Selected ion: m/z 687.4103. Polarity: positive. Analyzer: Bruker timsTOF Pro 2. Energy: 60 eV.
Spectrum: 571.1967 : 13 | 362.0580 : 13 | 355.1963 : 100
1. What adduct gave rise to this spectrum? [2M+Na]+
2. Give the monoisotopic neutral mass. 332.2100
3. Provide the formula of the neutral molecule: C19H28N2O3
